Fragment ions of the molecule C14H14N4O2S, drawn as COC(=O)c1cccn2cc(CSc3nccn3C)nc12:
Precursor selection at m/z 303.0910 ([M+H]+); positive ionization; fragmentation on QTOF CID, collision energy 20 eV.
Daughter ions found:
**strong (>30%)** 189.066 / 221.039 / 303.092
**medium (5-30%)** 190.074
**weak (<5%)** 83.061 / 271.065
Ion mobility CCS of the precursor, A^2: 161.6
